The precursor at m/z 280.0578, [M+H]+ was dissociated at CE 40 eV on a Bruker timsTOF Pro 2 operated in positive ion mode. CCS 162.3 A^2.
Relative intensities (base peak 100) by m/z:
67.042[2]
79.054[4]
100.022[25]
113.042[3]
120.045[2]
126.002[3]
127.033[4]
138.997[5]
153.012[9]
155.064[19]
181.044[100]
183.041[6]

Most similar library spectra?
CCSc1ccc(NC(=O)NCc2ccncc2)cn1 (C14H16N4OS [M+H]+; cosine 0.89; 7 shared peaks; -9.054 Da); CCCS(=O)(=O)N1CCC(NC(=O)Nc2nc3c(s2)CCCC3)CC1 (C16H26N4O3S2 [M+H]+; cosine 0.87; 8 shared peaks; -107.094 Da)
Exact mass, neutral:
279.0500
Formula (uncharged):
C12H13N3OS2
Candidate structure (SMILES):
C(=O)(Nc1ccsc1)Nc1nc2c(s1)CCCC2
